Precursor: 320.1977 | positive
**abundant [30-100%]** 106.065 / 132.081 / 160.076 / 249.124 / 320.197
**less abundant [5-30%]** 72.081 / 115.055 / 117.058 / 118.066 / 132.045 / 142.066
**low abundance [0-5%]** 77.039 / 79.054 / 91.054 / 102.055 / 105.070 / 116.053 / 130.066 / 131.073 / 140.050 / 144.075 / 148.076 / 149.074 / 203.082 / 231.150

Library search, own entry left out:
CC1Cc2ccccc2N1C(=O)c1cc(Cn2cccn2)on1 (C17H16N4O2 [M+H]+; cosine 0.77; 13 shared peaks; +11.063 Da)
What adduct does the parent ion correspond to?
[M+H]+
Formula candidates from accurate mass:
C17H25N3O3 (+2.6 ppm), C15H27F2N3S (+3.3 ppm), C15H22FN7 (-5.2 ppm), C12H25F4N3O2 (+6.7 ppm); 17 CHNOPSFCl formulas within 10 ppm
Write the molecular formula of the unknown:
C17H25N3O3
State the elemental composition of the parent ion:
C17H26N3O3+
Key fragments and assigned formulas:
249.124 C13H17N2O3+, 160.076 C10H10NO+, 142.066 C10H8N+, 132.081 C9H10N+, 106.065 C7H8N+
So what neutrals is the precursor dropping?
C4H9N (pyrrolidine) to 249.124
What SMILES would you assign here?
CCOC(=O)NCCC(=O)Nc1ccccc1CN1CCCC1
MS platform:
Bruker timsTOF Pro 2
CE:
20/40/60 eV combined
Collision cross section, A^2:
173.3
